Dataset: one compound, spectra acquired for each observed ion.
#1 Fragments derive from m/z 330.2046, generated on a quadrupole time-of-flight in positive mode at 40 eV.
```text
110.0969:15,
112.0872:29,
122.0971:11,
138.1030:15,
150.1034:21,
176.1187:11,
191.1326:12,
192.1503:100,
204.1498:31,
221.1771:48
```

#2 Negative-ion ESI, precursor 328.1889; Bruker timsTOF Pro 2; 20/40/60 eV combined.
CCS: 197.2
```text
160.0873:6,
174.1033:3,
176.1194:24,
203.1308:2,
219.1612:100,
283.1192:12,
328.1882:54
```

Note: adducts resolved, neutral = 329.1973 from 330.2046 as [M+H]+, 329.1962 from 328.1889 as [M-H]-.
Q: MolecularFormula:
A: C16H23N7O
Q: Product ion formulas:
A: from the [M-H]- precursor, 283.1192 C13H13N7O-; 219.1612 C12H19N4-; 176.1194 C10H14N3-; 160.0873 C9H10N3-
Q: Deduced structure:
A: CC(C)c1n[nH]c(C2CN(C(=O)Cn3nccn3)CC2C2CC2)n1
